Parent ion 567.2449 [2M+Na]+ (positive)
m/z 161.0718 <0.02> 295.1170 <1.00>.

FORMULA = C14H16N4O2
SMILES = CC(C)c1nc(Cn2c(=O)n(C)c3ccccc32)no1
NAME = 1-methyl-3-{[5-(propan-2-yl)-1,2,4-oxadiazol-3-yl]methyl}-2,3-dihydro-1H-1,3-benzodiazol-2-one
INSTRUMENT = Bruker timsTOF Pro 2
COLLISION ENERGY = 40 eV
CCS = 230.6
